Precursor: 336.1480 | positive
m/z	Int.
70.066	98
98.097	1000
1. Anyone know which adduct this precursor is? [M+H]+
2. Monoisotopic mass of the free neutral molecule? 335.1401
3. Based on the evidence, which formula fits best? C17H22ClN3O2
4. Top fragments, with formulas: 98.097 C6H12N+; 70.066 C4H8N+
5. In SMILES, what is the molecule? N(C(=O)CCN1CCCCC1CCO)c1ccc(C#N)c(Cl)c1
6. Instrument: Bruker timsTOF Pro 2
7. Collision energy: 60 eV
8. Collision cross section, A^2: 187.7
